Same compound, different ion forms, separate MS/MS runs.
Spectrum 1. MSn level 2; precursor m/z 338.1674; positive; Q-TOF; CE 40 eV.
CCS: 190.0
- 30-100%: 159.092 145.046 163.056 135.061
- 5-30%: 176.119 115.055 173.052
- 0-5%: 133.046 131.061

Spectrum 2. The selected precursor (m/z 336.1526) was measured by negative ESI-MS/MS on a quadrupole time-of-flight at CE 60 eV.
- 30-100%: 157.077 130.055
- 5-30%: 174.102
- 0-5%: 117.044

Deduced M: 337.1601 from 338.1674 as [M+H]+, 337.1599 from 336.1526 as [M-H]-.
{"formula": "C20H20FN3O", "fragments": "from the [M-H]- precursor, 174.102 C10H12N3-, 157.077 C10H9N2-, 117.044 C7H5N2-", "smiles": "O=C(NCCCc1nc2ccccc2[nH]1)C1CC1c1ccc(F)cc1"}
